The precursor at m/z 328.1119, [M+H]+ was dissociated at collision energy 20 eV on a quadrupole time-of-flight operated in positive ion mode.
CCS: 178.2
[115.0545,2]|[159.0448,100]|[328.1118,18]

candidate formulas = C17H17N3O2S (+1.5 ppm), C14H18FN3O3S (-2.0 ppm), C9H21N5O4S2 (+3.4 ppm); 56 CHNOPSFCl formulas within 10 ppm
formula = C17H17N3O2S
fragments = 159.0448 C10H7O2+
rdbe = 11
name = 1-(2H-chromene-3-carbonyl)-4-(1,3-thiazol-2-yl)piperazine
smiles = c1ccc2c(c1)C=C(C(=O)N1CCN(c3nccs3)CC1)CO2
